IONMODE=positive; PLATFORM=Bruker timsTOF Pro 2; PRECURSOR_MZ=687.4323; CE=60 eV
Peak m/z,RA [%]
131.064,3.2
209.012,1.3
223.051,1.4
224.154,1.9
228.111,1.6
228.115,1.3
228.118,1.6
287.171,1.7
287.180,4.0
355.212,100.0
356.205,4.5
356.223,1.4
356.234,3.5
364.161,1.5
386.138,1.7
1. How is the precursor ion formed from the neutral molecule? [2M+Na]+
2. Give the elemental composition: C18H28N4O2
3. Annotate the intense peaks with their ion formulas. 355.212 C18H28N4NaO2+
4. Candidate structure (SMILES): O=C(CCNC(=O)C1CCCCC1)NCc1[nH]nc2c1CCCC2
